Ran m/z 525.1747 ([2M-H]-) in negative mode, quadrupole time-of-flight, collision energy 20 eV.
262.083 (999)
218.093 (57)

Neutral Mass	263.0906
Formula	C12H13N3O4
Fragments	262.083 C12H12N3O4-, 218.093 C11H12N3O2-
Smiles	Cc1oc(CNC(=O)c2ccnn2C)cc1C(=O)O
